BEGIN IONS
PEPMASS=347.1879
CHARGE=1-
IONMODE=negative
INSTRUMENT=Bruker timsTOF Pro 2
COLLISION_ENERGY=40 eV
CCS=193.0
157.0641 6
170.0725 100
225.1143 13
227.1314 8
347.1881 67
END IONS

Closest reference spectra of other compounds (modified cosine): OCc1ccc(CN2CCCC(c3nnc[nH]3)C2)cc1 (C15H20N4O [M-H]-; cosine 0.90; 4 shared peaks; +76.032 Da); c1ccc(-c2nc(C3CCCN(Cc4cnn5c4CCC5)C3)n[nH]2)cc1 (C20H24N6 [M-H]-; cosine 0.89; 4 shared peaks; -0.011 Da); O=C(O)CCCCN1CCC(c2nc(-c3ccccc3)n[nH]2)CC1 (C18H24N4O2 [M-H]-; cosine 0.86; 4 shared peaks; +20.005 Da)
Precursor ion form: [M-H]-
Formula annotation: C21H24N4O
Label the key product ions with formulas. 227.1314 C13H15N4-, 225.1143 C13H13N4-, 170.0725 C10H8N3-, 157.0641 C11H9O-
What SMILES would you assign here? OCc1ccc(CN2CCCC(c3n[nH]c(-c4ccccc4)n3)C2)cc1
Library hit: (4-{[3-(5-phenyl-1H-1,2,4-triazol-3-yl)piperidin-1-yl]methyl}phenyl)methanol
